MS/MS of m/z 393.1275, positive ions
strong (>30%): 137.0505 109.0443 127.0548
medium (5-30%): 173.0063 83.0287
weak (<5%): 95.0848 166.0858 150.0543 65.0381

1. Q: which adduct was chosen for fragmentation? [M+H]+
2. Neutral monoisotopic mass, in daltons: 392.1206
3. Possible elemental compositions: C30H16O (+0.3 ppm), C19H21FN2O4S (-1.0 ppm), C9H17ClF4N10O (-2.4 ppm), C13H27Cl2FN4O2S (-3.5 ppm); 81 CHNOPSFCl formulas within 5 ppm
4. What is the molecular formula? C19H21FN2O4S
5. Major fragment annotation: 173.0063 C7H6FO2S+; 166.0858 C9H12NO2+; 150.0543 C8H8NO2+; 109.0443 C7H6F+
6. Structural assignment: Cc1cc(S(=O)(=O)N2CC(Oc3cc(C)n(C4CC4)c(=O)c3)C2)ccc1F
7. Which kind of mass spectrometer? Orbitrap ID-X
8. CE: 60% (normalized)
